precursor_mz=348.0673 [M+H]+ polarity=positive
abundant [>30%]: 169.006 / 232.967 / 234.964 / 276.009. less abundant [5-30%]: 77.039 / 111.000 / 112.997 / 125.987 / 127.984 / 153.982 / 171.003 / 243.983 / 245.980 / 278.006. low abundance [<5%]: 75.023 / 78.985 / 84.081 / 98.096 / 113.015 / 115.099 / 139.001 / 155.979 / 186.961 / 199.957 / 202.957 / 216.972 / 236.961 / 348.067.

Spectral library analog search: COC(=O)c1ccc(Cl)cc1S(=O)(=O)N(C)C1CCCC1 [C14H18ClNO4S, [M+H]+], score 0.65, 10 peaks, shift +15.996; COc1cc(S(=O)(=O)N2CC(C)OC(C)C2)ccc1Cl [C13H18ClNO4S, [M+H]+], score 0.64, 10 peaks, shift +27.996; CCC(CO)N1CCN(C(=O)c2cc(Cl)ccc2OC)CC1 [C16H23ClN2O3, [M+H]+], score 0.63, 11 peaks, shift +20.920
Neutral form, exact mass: 347.0594
Neutral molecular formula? C14H18ClNO5S
Q: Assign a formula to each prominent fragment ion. 276.009 C10H11ClNO4S+, 232.967 C8H6ClO4S+, 169.006 C8H6ClO2+
Marker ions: 77.039 = phenyl
Please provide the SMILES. COC(=O)c1cc(Cl)ccc1S(=O)(=O)N1CCOCC1(C)C
Instrument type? Bruker timsTOF Pro 2
Energy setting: 20/40/60 eV combined
Collision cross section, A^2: 169.3
